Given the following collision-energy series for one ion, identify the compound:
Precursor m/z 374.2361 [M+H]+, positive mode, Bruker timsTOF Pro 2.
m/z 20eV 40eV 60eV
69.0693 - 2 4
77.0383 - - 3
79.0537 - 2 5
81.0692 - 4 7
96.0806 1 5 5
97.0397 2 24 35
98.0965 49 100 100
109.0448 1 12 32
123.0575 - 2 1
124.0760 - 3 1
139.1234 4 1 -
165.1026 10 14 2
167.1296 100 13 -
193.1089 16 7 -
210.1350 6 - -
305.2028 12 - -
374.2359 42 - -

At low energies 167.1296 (C8H15N4+) dominates the spectrum; 98.0965 (C6H12N+) does so at high energies.
{"fragments": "305.2028 C18H26FN2O+; 193.1089 C9H13N4O+; 167.1296 C8H15N4+; 109.0448 C7H6F+; 98.0965 C6H12N+; 97.0397 C4H5N2O+", "formula": "C20H28FN5O", "smiles": "CC(C)C(Cc1ccc(F)cc1)NC(=O)N1CCC(Cn2ccnn2)CC1"}
